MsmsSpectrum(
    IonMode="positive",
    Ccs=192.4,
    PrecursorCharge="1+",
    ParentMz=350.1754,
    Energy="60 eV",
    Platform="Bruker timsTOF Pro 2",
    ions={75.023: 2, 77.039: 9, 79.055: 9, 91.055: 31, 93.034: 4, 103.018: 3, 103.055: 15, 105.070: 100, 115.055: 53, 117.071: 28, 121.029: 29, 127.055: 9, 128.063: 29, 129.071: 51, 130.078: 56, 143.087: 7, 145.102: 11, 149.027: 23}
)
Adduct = [M+H]+
Formula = C22H23NO3
Smiles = Cc1ccccc1C1CC(N(C(=O)c2ccc(C(=O)O)cc2)C2CC2)C1
